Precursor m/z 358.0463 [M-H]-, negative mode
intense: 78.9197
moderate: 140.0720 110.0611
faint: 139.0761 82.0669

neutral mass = 359.0532
formula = C15H19BrFNO3
precursor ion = C15H18BrFNO3-
diagnostic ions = 78.9197 = bromide
groups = amide, alcohol, benzene ring, aryl fluoride, aryl bromide
smiles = C(CO)C(NC(=O)c1ccc(F)cc1Br)C1CCOCC1
instrument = Bruker timsTOF Pro 2
collision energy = 40 eV
ccs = 172.2
